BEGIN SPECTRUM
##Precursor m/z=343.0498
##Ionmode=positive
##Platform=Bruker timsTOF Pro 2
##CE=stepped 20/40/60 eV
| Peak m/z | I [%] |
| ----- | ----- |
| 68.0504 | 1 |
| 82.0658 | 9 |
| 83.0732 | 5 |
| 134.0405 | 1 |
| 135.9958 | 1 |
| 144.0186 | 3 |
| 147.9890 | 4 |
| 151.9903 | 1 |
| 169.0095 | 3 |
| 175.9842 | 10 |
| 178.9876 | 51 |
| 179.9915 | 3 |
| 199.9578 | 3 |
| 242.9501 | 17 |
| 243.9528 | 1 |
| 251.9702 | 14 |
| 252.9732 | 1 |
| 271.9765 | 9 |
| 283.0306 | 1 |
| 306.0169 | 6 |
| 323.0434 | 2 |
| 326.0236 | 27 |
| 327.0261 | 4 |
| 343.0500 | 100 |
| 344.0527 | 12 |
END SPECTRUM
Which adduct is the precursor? [M+H]+. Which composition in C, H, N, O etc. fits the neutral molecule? C12H14ClF3N2O2S. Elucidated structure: O=S(=O)(c1ccc(Cl)cc1C(F)(F)F)N1CCC(CN)C1.
